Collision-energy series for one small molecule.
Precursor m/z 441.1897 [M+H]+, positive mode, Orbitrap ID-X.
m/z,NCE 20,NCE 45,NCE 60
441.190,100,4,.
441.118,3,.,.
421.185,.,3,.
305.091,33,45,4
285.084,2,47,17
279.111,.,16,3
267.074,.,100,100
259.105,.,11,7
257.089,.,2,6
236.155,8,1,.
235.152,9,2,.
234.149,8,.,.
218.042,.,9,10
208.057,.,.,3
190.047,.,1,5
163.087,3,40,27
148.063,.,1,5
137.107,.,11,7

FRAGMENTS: 305.091 C16H12F3N2O+; 285.084 C16H11F2N2O+; 279.111 C15H14F3N2+; 163.087 C9H11N2O+; 137.107 C8H13N2+
FORMULA: C24H23F3N4O
SMILES: CC(C)c1ccc(NC(=O)c2c(-c3cc(F)ccc3F)ccnc2N2CCC(F)C2)cn1
NAME: Nav1.1 activator 1
